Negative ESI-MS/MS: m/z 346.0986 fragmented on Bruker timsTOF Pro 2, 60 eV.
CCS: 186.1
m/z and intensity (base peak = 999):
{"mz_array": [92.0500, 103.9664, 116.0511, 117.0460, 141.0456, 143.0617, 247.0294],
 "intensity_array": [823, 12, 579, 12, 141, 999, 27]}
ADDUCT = [M-H]-
CANDIDATE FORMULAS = C13H11F2N9O (+1.2 ppm), C15H17N5O3S (+1.9 ppm), C14H22ClN3O3S (-3.4 ppm), C10H24Cl2N5O2P (+4.1 ppm); 82 CHNOPSFCl formulas within 10 ppm
FORMULA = C15H17N5O3S
GROUPS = sulfonamide, benzene ring, pyrazole
SMILES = CC(C)(C)c1nc(NS(=O)(=O)c2cnn(-c3ccccc3)c2)no1
NAME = N-(5-tert-butyl-1,2,4-oxadiazol-3-yl)-1-phenyl-1H-pyrazole-4-sulfonamide
